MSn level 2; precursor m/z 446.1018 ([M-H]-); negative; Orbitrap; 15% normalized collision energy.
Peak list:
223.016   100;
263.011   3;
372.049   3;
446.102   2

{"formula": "C22H22ClNO7", "smiles": "COc1cc(NC(=O)COc2cc3oc(=O)c(C)c(C)c3cc2Cl)cc(OC)c1OC"}
